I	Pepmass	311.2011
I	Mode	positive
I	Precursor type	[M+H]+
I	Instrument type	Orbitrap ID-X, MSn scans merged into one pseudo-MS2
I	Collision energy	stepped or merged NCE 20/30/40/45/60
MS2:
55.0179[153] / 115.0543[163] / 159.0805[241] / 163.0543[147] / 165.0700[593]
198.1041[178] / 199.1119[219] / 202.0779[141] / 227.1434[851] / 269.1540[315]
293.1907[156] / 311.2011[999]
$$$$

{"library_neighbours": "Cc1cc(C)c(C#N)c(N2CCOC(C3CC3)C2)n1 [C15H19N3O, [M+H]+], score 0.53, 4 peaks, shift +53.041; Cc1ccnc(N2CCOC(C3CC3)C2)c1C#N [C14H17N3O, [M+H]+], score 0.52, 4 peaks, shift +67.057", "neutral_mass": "310.1933", "formula": "C21H26O2", "class": "Steroids and steroid derivatives / Estrane steroids", "smiles": "C=CCC1(O)CCC2C3CCC4=CC(=O)CCC4=C3C=CC21C", "name": "Altrenogest"}
